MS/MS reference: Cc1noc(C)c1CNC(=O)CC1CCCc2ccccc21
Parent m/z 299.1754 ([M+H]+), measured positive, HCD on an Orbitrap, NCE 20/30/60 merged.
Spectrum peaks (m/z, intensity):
m/e: 68.049 91.054 98.060 110.060 131.085 173.096 202.123 299.176
rel. int.: 78 17 100 61 93 30 14 16
ion: [C4H6N+] [C7H7+] [C5H8NO+] [C6H8NO+] [C10H11+] [C12H13O+] [C13H16NO+] [C18H23N2O2+]
